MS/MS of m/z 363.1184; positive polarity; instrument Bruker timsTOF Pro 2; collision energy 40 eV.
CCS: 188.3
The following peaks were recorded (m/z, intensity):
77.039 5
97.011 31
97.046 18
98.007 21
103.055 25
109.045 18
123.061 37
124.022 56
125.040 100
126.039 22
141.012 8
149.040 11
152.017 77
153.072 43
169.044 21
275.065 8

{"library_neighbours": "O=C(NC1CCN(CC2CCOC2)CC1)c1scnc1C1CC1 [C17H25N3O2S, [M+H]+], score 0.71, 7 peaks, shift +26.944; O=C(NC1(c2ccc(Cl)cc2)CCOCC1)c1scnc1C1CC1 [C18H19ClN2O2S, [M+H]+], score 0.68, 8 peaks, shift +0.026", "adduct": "[M+H]+", "neutral_mass": "362.1100", "candidate_formulas": "C17H24ClFO3S (-2.1 ppm), C18H19FN2O3S (+3.0 ppm), C10H18ClF3N6O3 (+8.3 ppm), C13H24ClFO8 (-9.0 ppm), C11H24FN2O6PS (+9.5 ppm); 115 CHNOPSFCl formulas within 10 ppm", "formula": "C18H19FN2O3S", "fragments": "275.065 C14H12FN2OS+, 153.072 C9H10FO+, 152.017 C7H6NOS+, 149.040 C9H6FO+, 123.061 C8H8F+, 109.045 C7H6F+, 97.046 C6H6F+", "diagnostic_ions": "109.045 = fluorobenzyl", "groups": "ester; amide; benzene ring; thiazole; aryl fluoride", "smiles": "CCOC(=O)CC(NC(=O)c1scnc1C1CC1)c1ccc(F)cc1"}
